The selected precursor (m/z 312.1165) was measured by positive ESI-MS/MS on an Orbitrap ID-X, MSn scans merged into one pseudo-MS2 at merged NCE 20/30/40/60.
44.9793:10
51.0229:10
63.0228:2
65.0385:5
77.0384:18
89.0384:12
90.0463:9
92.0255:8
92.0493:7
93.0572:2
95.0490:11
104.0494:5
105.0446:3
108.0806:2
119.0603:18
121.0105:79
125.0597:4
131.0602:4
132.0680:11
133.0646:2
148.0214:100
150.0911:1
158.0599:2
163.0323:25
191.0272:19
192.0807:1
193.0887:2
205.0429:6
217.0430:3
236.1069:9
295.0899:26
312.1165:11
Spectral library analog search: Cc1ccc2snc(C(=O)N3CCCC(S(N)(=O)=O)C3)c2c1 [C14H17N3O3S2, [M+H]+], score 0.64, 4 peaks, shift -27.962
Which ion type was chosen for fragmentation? [M+H]+
What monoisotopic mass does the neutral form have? 311.1092
Provide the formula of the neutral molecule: C17H17N3OS
Note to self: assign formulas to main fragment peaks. 295.0899 C17H15N2OS+; 163.0323 C8H7N2S+; 148.0214 C8H6NS+
List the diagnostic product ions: 77.0384 = phenyl
Structure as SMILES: COc1cccc(C2=NN(C(N)=S)C(c3ccccc3)C2)c1
